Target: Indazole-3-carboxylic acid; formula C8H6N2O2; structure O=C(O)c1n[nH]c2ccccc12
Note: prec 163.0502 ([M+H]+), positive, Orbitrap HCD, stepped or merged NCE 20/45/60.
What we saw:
163.0502:100[C8H7N2O2+] 90.0338:69 145.0396:62[C8H5N2O+] 117.0447:20[C7H5N2+] 63.0230:15 81.0335:13 89.0385:12 135.0553:6[C7H7N2O+]
